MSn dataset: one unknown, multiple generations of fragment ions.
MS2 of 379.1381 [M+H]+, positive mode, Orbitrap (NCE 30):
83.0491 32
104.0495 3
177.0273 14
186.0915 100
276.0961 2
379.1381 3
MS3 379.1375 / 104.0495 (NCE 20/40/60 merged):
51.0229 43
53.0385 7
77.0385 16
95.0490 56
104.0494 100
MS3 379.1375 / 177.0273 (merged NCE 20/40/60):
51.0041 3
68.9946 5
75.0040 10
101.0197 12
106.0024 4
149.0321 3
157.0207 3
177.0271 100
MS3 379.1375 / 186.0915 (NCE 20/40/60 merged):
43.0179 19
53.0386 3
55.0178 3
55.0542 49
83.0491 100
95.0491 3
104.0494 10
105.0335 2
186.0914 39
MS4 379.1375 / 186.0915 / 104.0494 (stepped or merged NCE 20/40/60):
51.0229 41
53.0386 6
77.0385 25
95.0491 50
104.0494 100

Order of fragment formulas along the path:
C18H18F3N4O2+, minus C12H14N2O gives C6H4F3N2O+
C18H18F3N4O2+, minus C6H6F3N3O gives C12H12NO+
Q: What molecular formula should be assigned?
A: C18H17F3N4O2
Q: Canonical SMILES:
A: Cc1oc(-c2ccccc2)nc1CCNC(=O)c1cn(C)nc1C(F)(F)F
